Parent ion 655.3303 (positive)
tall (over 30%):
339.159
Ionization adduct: [2M+Na]+. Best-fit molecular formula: C17H21FN4O. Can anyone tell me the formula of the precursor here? C34H42F2N8NaO2+. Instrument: Bruker timsTOF Pro 2. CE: stepped 20/40/60 eV. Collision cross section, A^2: 254.0.
